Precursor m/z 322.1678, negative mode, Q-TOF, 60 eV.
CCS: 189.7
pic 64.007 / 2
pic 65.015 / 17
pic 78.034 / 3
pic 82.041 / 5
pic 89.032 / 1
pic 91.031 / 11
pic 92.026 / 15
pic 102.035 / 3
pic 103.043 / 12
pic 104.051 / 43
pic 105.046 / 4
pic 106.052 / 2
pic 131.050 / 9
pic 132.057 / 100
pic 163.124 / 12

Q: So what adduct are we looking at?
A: [M-H]-
Q: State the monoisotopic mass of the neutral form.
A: 323.1746
Q: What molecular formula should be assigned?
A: C18H21N5O
Q: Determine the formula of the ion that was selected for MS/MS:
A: C18H20N5O-
Q: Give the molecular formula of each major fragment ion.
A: 163.124 C10H15N2-, 132.057 C7H6N3-, 105.046 C6H5N2-, 104.051 C7H6N-, 103.043 C7H5N-, 102.035 C7H4N-, 91.031 C5H3N2-
Q: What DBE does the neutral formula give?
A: 11
Q: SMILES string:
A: c1nc(NC(=O)c2cn3nccc3nc2C)ccc1CCC(C)C
Q: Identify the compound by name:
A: 5-methyl-N-[5-(3-methylbutyl)pyridin-2-yl]pyrazolo[1,5-a]pyrimidine-6-carboxamide
